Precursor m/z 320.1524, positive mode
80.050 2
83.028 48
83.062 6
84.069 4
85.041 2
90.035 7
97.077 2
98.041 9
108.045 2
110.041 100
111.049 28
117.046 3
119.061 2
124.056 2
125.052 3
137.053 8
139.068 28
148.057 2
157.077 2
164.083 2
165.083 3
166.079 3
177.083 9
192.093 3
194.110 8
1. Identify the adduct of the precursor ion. [M+H]+
2. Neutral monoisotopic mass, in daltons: 319.1445
3. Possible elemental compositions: C12H19F2N5O3 (-1.5 ppm), C15H18FN5O2 (+2.1 ppm), C10H18F5N5O (+6.2 ppm); 34 CHNOPSFCl formulas within 10 ppm
4. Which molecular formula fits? C15H18FN5O2
5. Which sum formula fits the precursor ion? C15H19FN5O2+
6. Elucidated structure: CC(=O)NC1(c2nc(C)no2)CCN(Cc2ccncc2F)C1
7. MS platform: Bruker timsTOF Pro 2
8. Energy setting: 60 eV
9. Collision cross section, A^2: 173.2
